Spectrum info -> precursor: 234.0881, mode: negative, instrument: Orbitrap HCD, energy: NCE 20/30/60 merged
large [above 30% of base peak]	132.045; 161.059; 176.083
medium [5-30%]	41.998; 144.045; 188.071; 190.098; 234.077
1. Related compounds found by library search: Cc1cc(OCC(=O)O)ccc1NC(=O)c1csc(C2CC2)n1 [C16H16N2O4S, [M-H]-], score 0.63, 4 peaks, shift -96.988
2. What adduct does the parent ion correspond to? [M-H]-
3. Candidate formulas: C11H13N3O3 (-1.3 ppm), C6H14ClN7O (+2.3 ppm), C6H13F4N3O2 (+4.2 ppm); 4 CHNOPSFCl formulas within 5 ppm
4. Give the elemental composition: C11H13N3O3
5. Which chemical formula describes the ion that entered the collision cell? C11H12N3O3-
6. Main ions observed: 190.098 C10H12N3O-, 176.083 C9H10N3O-, 161.059 C8H7N3O-
7. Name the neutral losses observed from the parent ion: CO2 (carbon dioxide) to 190.098
8. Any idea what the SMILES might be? Cc1cc(C)c2c(OCC(=O)O)nn(C)c2n1
